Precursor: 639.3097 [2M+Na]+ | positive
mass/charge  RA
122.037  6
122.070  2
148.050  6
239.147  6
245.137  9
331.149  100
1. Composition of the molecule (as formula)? C13H20N6O3
2. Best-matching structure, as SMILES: Cc1nc(Cn2cc(C(=O)NC(CO)C(C)(C)C)nn2)no1
3. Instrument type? Bruker timsTOF Pro 2
4. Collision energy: 40 eV
5. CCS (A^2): 291.4
